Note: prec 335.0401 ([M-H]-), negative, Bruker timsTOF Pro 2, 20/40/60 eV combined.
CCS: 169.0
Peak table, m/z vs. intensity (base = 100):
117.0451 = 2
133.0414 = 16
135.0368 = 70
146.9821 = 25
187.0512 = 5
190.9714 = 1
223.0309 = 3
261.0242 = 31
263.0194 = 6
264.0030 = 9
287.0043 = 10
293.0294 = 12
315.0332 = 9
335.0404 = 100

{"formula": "C16H11ClF2N2O2", "smiles": "O=C1CCN(C(=O)c2ccc(F)c(Cl)c2F)c2ccccc2N1"}
